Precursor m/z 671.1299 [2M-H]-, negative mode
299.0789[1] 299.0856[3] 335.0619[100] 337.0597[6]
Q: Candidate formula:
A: C16H14ClFN2O3
Q: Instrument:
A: Bruker timsTOF Pro 2
Q: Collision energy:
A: 20 eV
Q: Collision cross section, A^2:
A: 232.7
